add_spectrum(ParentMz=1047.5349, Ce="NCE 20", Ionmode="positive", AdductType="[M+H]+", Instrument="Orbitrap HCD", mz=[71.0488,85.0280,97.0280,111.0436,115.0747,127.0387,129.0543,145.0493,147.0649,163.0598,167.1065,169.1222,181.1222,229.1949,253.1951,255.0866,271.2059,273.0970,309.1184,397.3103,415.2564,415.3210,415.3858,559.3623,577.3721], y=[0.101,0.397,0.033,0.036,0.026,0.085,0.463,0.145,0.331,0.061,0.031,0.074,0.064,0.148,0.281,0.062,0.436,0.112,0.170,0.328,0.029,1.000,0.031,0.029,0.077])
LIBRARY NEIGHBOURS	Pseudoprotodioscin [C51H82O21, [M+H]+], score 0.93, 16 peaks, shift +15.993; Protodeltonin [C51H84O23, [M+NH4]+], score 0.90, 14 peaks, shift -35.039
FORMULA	C51H82O22
FRAGMENTS	577.3721 C33H53O8+, 163.0598 C6H11O5+, 147.0649 C6H11O4+, 145.0493 C6H9O4+, 129.0543 C6H9O3+, 127.0387 C6H7O3+, 85.0280 C4H5O2+, 71.0488 C4H7O+
NP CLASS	Terpenoids; Steroids; Furostane steroids
NAME	Pseudoprotogracillin
SMILES	OC1C(O)C(CO)OC(OC2C(O)C(CO)OC(OC3CCC4(C)C(=CCC5C4CCC4(C)C5CC5OC(CCC(C)COC6OC(CO)C(O)C(O)C6O)=C(C)C54)C3)C2OC2OC(C)C(O)C(O)C2O)C1O
